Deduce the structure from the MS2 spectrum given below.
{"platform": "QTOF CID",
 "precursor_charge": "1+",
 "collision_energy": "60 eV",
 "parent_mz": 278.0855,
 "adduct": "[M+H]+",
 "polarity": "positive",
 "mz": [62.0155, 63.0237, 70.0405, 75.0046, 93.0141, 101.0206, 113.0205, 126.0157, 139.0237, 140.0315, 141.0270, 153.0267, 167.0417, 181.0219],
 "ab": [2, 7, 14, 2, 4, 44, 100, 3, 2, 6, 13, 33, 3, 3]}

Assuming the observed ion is [M+H]+, M is 278.0855 - 1.0073 = 277.0782 Da.
Candidates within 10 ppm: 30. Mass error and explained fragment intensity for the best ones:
C9H10F3N5O2 -1.6 ppm, 99%
C12H9F2N5O +2.6 ppm, 100%
C10H14F2N3O2P -3.4 ppm, 99%
C9H13F2N5OS -9.6 ppm, 99%
Explained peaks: C12H9F2N5O ties C9H10F3N5O2. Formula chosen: C12H9F2N5O (+2.6 ppm, RDBE 10).
Proposed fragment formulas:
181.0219 C8H3F2N2O+, loss of C4H7N3
167.0417 C8H5F2N2+, loss of C4H5N3O
153.0267 C7H3F2N2+, loss of C5H7N3O
113.0205 C6H3F2+, loss of C6H7N5O
70.0405 C2H4N3+, loss of C10H6F2N2O
Proposed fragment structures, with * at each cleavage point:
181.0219 *c1nc(-c2ccc(F)c(F)c2)no1
113.0205 *c1ccc(F)c(F)c1
70.0405 *n1cncn1
What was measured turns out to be Fc1ccc(-c2noc(CCn3cncn3)n2)cc1F, i.e. C12H9F2N5O.
